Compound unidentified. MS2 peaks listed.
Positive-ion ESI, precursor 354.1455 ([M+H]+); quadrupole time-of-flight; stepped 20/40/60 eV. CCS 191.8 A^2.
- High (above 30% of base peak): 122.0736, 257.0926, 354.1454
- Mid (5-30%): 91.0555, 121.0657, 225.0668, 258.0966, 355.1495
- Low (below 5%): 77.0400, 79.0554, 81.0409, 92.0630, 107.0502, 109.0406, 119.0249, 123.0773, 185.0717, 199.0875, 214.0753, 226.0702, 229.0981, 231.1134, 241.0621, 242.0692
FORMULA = C19H19N3O4
SMILES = COc1cc(C)ccc1Oc1ccc(NC(=O)NCc2ccco2)cn1
NAME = 3-[(furan-2-yl)methyl]-1-[6-(2-methoxy-4-methylphenoxy)pyridin-3-yl]urea
